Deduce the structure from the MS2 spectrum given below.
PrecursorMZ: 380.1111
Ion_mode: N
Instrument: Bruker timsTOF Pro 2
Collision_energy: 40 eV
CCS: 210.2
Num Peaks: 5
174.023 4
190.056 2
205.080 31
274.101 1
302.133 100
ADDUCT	[M-H]-
FORMULA	C17H23N3O3S2
SMILES	CC(C)(C)c1nc2ccc(NC(=O)C3CCCN3S(C)(=O)=O)cc2s1
NAME	N-(2-tert-butyl-1,3-benzothiazol-6-yl)-1-methanesulfonylpyrrolidine-2-carboxamide
